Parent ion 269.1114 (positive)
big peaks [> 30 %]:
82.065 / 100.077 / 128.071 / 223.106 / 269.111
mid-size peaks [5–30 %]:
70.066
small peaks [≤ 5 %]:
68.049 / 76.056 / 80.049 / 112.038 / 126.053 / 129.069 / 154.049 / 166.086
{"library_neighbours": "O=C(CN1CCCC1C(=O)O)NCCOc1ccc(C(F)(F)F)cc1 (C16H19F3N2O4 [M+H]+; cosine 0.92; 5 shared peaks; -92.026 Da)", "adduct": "[M+H]+", "candidate_formulas": "C10H15F3N2O3 (+2.4 ppm), C18H14F2 (-8.3 ppm), C18H17Cl (+8.4 ppm), C8H15ClF2N6 (+9.9 ppm); 22 CHNOPSFCl formulas within 10 ppm", "formula": "C10H15F3N2O3", "fragments": "223.106 C9H14F3N2O+; 128.071 C6H10NO2+; 126.053 C4H7F3N+; 100.077 C5H10NO+; 82.065 C5H8N+; 70.066 C4H8N+", "name": "(2R)-1-{[methyl(2,2,2-trifluoroethyl)carbamoyl]methyl}pyrrolidine-2-carboxylic acid", "smiles": "CN(CC(F)(F)F)C(=O)CN1CCCC1C(=O)O", "instrument": "Bruker timsTOF Pro 2", "collision_energy": "stepped 20/40/60 eV", "ccs": "154.5"}
